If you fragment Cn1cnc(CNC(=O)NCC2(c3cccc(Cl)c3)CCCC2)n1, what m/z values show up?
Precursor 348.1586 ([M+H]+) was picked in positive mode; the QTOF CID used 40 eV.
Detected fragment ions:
69.0446   37 "C3H5N2+"; 96.0559   1000 "C4H6N3+"; 113.0825   431 "C4H9N4+"; 125.0158   60 "C7H6Cl+"
